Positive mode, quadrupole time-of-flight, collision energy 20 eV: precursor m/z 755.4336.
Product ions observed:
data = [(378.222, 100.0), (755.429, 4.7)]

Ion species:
[2M+H]+
MolecularFormula:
C20H31N3O2S
Which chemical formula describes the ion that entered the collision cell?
C40H63N6O4S2+
